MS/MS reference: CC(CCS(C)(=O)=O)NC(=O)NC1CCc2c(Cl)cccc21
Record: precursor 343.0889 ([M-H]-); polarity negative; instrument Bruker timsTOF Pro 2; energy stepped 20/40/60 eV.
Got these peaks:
63.9613 / 15 "O2S-"; 78.9863 / 100 "CH3O2S-"; 164.0273 / 9 "C9H7ClN-"; 343.0846 / 4
CCS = 181.3
